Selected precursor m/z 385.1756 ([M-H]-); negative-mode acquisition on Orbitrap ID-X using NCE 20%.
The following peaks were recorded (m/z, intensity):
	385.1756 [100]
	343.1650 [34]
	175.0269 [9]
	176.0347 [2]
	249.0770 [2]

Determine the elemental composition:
C21H26N2O5
Annotated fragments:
343.1650 C19H23N2O4-; 175.0269 C9H5NO3-
Substructures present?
lactam; phenol; alcohol; methoxy; secondary amine; benzene ring
Connectivity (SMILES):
COc1ccc(CC(C)(C)NCC(O)c2cc(O)cc3c2OCC(=O)N3)cc1
Common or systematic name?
Olodaterol
